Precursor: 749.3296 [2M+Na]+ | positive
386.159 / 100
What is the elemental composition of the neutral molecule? C20H21N5O2
Which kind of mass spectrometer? Bruker timsTOF Pro 2
Energy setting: 40 eV
CCS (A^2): 266.5
